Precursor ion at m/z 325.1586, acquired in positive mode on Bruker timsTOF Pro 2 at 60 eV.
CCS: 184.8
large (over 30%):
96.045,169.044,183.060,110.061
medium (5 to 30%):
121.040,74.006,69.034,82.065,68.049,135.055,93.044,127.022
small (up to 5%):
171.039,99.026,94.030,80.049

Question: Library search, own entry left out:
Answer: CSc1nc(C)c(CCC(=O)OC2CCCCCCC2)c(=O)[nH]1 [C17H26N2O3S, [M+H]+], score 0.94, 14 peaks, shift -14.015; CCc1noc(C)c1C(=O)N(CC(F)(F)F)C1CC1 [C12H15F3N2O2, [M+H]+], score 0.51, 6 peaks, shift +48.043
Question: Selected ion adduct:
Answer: [M+H]+
Question: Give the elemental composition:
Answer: C16H24N2O3S
Question: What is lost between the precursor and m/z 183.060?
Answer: C8H14O2
Question: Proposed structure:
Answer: CSc1nc(C)c(CCC(=O)OC2CCCCCC2)c(=O)[nH]1
Question: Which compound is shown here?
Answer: cycloheptyl 3-[4-methyl-2-(methylsulfanyl)-6-oxo-1,6-dihydropyrimidin-5-yl]propanoate
